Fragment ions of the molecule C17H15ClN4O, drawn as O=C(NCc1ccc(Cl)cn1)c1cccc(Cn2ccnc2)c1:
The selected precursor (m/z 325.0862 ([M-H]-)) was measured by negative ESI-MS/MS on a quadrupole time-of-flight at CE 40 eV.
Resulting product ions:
ABUNDANT (above 30% of base peak): 67.031 [C3H3N2-] 157.076 [C10H9N2-] 167.001 [C7H4ClN2O-] | LESS ABUNDANT (5-30%): 156.068 [C10H8N2-] 156.072 268.056 | LOW ABUNDANCE (below 5%): 116.049 [C8H6N-] 139.006 [C6H4ClN2-] 144.044 [C9H6NO-] 207.047 221.074
CCS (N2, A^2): 184.2
